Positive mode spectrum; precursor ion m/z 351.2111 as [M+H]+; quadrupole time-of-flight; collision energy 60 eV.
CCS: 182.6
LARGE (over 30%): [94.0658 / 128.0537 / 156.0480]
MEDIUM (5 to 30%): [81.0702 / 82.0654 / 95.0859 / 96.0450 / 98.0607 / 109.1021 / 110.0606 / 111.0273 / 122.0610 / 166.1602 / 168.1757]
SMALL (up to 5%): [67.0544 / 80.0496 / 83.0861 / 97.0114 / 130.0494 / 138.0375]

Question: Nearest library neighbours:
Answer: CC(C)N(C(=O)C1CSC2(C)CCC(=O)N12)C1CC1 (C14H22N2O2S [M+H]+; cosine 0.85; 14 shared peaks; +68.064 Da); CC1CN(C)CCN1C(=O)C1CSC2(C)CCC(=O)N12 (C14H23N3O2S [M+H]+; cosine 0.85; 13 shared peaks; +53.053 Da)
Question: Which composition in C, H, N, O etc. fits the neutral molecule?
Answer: C19H30N2O2S
Question: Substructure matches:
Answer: amide; lactam; thioether; piperidine
Question: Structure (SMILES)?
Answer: CC12CCC(=O)N1C(C(=O)N1CCCC3(CCCCCC3)C1)CS2
